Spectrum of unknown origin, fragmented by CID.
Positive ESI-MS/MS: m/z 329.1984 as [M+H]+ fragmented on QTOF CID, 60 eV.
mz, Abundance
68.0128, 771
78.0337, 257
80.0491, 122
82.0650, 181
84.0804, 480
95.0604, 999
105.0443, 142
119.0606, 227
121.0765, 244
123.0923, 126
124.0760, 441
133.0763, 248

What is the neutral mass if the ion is [M+H]+? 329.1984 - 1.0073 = 328.1911 Da.
How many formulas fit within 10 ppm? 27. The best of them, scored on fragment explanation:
C15H25FN4O3 +0.2 ppm, 100%
C16H29N2O3P -1.4 ppm, 100%
C18H24N4O2 +3.6 ppm, 100%
Equal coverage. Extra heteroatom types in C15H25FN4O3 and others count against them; C18H24N4O2 stands (+3.6 ppm, RDBE 9).
Observed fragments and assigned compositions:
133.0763 C8H9N2+, loss of C10H16N2O2
124.0760 C7H10NO+, loss of C11H15N3O
121.0765 C7H9N2+, loss of C11H16N2O2
95.0604 C5H7N2+, loss of C13H18N2O2
84.0804 C5H10N+, loss of C13H15N3O2; tetrahydropyridinium (piperidine type)
78.0337 C5H4N+, loss of C13H21N3O2
68.0128 C3H2NO+, loss of C15H23N3O
Fragment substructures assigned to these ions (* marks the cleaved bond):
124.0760 *c1cc(C(C)CC)no1
95.0604 *Nc1cccnc1
84.0804 *C1CCN(*)CC1
78.0337 *c1cccnc1
The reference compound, CCC(C)c1cc(C(=O)N2CCC(Nc3cccnc3)CC2)on1, has the formula C18H24N4O2.
Mirror-image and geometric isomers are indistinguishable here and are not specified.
